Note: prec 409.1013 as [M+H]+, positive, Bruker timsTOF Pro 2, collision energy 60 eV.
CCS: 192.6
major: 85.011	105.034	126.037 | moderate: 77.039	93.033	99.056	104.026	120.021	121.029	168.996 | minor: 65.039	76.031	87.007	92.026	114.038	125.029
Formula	C17H20N4O4S2
Smiles	Cc1nc(CCNC(=O)c2cccc(S(=O)(=O)N3CCNC(=O)C3)c2)cs1
